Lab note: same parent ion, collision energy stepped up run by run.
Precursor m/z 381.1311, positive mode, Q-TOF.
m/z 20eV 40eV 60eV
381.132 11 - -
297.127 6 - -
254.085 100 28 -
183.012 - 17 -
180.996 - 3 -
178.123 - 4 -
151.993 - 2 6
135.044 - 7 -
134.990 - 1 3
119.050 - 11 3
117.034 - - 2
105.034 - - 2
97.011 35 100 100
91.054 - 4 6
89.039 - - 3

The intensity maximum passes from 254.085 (C12H16NO3S+) at low energy to 97.011 (C5H5S+) at high energy.
{"adduct": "[M+H]+", "fragments": "254.085 C12H16NO3S+, 183.012 C8H7O3S+, 119.050 C8H7O+, 97.011 C5H5S+", "formula": "C18H24N2O3S2", "smiles": "CCN(CC)S(=O)(=O)c1cc(C(=O)N(C)Cc2cccs2)ccc1C"}
